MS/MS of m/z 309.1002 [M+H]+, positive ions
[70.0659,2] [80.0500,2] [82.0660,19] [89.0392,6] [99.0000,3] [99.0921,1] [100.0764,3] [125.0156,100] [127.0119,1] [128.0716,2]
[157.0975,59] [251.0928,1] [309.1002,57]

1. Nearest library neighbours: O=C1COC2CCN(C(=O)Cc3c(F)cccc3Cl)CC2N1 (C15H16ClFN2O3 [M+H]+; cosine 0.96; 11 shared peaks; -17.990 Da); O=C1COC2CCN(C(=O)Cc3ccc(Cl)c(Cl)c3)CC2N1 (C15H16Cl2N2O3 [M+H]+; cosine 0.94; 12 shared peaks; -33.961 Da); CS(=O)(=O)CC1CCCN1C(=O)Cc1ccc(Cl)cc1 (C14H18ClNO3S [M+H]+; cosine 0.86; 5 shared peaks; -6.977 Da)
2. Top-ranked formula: C15H17ClN2O3
3. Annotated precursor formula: C15H18ClN2O3+
4. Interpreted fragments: 157.0975 C7H13N2O2+, 125.0156 C7H6Cl+, 82.0660 C5H8N+
5. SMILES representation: O=C1COC2CCN(C(=O)Cc3ccccc3Cl)CC2N1
6. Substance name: 6-[2-(2-chlorophenyl)acetyl]-octahydro-2H-pyrido[4,3-b][1,4]oxazin-3-one
7. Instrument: Bruker timsTOF Pro 2
8. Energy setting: 20/40/60 eV combined
9. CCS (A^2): 169.0
